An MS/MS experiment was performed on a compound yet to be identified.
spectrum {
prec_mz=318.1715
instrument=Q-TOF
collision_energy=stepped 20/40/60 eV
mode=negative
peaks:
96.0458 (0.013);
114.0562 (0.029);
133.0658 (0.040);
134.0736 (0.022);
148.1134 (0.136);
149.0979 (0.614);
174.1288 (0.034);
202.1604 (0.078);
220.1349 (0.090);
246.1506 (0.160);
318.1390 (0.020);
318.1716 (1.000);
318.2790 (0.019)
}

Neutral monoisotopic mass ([M-H]-): 318.1715 + 1.0073 = 319.1788 Da
Candidate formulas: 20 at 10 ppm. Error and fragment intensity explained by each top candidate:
C11H25N7O2S -0.8 ppm, 91%
C18H25NO4 +1.3 ppm, 100%
C8H23F2N7O4 +2.6 ppm, 90%
C12H26N5O3P +4.5 ppm, 100%
C11H22FN7O3 +6.1 ppm, 100%
Tie-break: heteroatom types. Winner C18H25NO4 (+1.3 ppm, RDBE 7); runner-up C12H26N5O3P needs more element kinds.
Formulas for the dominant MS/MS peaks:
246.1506 C15H20NO2-, loss of C3H4O2
220.1349 C13H18NO2-, loss of C5H6O2
202.1604 C14H20N-, loss of C4H4O4
149.0979 C10H13O-, loss of C8H11NO3
148.1134 C10H14N-, loss of C8H10O4
Explained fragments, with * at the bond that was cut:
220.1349 *NC(=O)C(C)Oc1ccc(C(C)(C)C)cc1
149.0979 *Oc1ccc(C(C)(C)C)cc1
Structure: CC(Oc1ccc(C(C)(C)C)cc1)C(=O)NC1CC(C(=O)O)C1 (C18H25NO4).
